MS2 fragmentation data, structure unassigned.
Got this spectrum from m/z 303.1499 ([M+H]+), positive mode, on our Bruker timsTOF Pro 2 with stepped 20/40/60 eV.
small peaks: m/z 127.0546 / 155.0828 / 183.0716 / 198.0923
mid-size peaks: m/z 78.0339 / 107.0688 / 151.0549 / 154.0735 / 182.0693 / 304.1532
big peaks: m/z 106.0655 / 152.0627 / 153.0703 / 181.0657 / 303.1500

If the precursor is [M+H]+, then M = 303.1499 - 1.0073 = 302.1426 Da.
How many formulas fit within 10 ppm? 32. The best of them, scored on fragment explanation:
C17H19FN2O2 -1.4 ppm, 89%
C20H18N2O +2.4 ppm, 89%
C10H16F2N8O +3.7 ppm, 90%
C17H22N2OS -8.8 ppm, 90%
Parsimony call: C20H18N2O (+2.4 ppm, RDBE 13) beats C10H16F2N8O, which covers the fragments equally but needs more heteroatom kinds.
MS2 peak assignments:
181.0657 C13H9O+, loss of C7H10N2
153.0703 C12H9+, loss of C8H10N2O
152.0627 C12H8+, loss of C8H11N2O
151.0549 C12H7+, loss of C8H12N2O
106.0655 C7H8N+, loss of C13H11NO
78.0339 C5H4N+, loss of C15H15NO
Fragment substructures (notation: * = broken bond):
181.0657 *C(=O)c1ccc(-c2ccccc2)cc1
153.0703 *c1ccc(-c2ccccc2)cc1
152.0627 *c1ccc(-c2ccccc2)cc1
151.0549 *c1ccc(-c2ccccc2)cc1
Formula C20H18N2O - structure N(CCc1ccccn1)C(=O)c1ccc(-c2ccccc2)cc1.
